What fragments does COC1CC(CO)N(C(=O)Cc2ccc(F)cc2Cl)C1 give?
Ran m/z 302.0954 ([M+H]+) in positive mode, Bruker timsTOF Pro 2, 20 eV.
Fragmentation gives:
132.102 999 C6H14NO2+
302.096 876 C14H18ClFNO3+
100.077 133 C5H10NO+
143.006 131 C7H5ClF+
114.092 131 C6H12NO+
284.086 120 C14H16ClFNO2+
82.067 55 C5H8N+
270.070 55 C13H14ClFNO2+
CCS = 163.8
